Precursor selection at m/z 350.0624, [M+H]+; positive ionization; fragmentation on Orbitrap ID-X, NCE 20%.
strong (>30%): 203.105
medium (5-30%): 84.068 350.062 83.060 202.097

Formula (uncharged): C15H15N3O3S2
Interpreted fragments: 203.105 C11H13N3O+, 202.097 C11H12N3O+, 84.068 C4H8N2+, 83.060 C4H7N2+
DBE: 10
Groups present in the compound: sulfonamide, benzene ring, thiophene, pyrazole
Which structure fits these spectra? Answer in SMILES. Cc1c(NS(=O)(=O)c2cccs2)c(=O)n(-c2ccccc2)n1C
